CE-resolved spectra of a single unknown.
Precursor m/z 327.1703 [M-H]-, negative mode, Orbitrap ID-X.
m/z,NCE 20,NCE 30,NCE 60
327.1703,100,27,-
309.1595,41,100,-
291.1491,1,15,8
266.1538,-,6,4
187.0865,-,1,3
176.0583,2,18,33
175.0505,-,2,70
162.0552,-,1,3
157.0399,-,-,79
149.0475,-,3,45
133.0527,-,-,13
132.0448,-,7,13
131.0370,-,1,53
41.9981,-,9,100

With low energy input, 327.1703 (C19H23N2O3-) is the prominent product ion; with high energy input, 41.9981 (CNO-) is.
Fragments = 309.1595 C19H21N2O2-, 291.1491 C19H19N2O-, 176.0583 C9H8N2O2-, 175.0505 C9H7N2O2-, 157.0399 C9H5N2O-, 149.0475 C8H7NO2-, 133.0527 C8H7NO-, 132.0448 C8H6NO-
Formula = C19H24N2O3
Smiles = CC(CCc1ccccc1)NCC(O)c1ccc(O)c(C(N)=O)c1
Name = labetalol
